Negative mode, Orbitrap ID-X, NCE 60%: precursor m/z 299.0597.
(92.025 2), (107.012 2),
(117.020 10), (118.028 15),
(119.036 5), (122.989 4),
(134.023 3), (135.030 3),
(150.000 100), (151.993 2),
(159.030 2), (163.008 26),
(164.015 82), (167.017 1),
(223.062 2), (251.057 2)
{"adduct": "[M-H]-", "neutral_mass": "300.0681", "candidate_formulas": "C11H10F2N4O4 (-0.1 ppm), C13H14ClFN2O3 (-2.4 ppm), C14H12N4O2S (-3.7 ppm), C12H11F3N4S (+4.4 ppm); 25 CHNOPSFCl formulas within 5 ppm", "formula": "C14H12N4O2S", "name": "1-(4-methoxyphenyl)-2-(7H-purin-6-ylsulfanyl)ethanone", "smiles": "n1cnc(SCC(=O)c2ccc(OC)cc2)c2[nH]cnc12"}
